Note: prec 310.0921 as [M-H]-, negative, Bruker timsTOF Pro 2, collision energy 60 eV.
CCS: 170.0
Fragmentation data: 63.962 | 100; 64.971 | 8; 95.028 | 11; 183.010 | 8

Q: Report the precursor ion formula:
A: C15H17FNO3S-
Q: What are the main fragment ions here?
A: 64.971 HO2S-, 63.962 O2S-
Q: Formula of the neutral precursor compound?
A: C15H18FNO3S
Q: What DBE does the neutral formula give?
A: 7
Q: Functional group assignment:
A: amide, benzene ring, aryl fluoride
Q: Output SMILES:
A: O=C(NCC1CCS(=O)(=O)C1)C1(c2ccc(F)cc2)CC1
